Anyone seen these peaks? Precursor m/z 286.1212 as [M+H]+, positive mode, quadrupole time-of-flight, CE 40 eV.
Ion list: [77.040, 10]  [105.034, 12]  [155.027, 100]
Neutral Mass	285.1132
Precursor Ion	C14H21ClNO3+
Formula	C14H20ClNO3
Rdbe	5
Smiles	COc1ccc(CN2CC(OC)CC2CO)cc1Cl
